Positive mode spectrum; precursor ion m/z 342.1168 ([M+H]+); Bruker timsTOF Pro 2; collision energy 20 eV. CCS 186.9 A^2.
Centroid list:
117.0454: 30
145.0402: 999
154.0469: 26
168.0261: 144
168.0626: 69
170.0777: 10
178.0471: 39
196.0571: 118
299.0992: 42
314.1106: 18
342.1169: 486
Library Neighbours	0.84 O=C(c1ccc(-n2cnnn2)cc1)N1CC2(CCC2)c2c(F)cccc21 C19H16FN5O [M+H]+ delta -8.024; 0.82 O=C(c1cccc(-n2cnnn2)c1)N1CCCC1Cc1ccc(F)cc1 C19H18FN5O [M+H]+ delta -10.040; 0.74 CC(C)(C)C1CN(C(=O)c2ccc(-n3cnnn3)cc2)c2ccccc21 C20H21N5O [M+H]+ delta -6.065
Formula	C17H13F2N5O
Fragments	196.0571 C10H8F2NO+; 178.0471 C10H6F2N+; 168.0626 C9H8F2N+; 168.0261 C8H4F2NO+
Smiles	O=C(c1ccc(-n2cnnn2)cc1)N1CCCc2cc(F)c(F)cc21
Name	6,7-difluoro-1-[4-(1H-1,2,3,4-tetrazol-1-yl)benzoyl]-1,2,3,4-tetrahydroquinoline
